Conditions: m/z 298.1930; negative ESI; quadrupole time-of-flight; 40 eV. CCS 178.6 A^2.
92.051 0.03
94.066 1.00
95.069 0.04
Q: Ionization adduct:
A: [M-H]-
Q: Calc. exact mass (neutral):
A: 299.1998
Q: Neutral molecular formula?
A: C18H25N3O
Q: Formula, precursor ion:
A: C18H24N3O-
Q: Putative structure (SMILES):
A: CC1CC(C#N)(C(=O)NCC(Nc2ccccc2)C(C)C)C1
Q: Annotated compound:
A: 1-cyano-3-methyl-N-[3-methyl-2-(phenylamino)butyl]cyclobutane-1-carboxamide
